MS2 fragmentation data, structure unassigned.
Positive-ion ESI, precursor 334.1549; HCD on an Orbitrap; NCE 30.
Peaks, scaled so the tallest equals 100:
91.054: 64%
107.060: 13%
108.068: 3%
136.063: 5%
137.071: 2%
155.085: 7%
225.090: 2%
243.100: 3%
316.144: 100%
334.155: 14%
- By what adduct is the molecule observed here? [M+H]+
- Calc. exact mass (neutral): 333.1477
- State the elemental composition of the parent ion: C20H20N3O2+
- Assigned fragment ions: 316.144 C20H18N3O+; 155.085 C12H11+; 136.063 C7H8N2O+; 107.060 C6H7N2+; 91.054 C7H7+
- Formula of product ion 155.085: C12H11+
- What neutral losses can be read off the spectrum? H2O (water) to 316.144
- Telltale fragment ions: 91.054 = benzyl/tropylium
- Molecular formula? C20H19N3O2
- What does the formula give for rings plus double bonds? 13
- Structural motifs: amide; benzene ring; pyrimidine
- Structural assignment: Cc1ncnc(C(=O)Nc2ccc(OCc3ccccc3)cc2)c1C
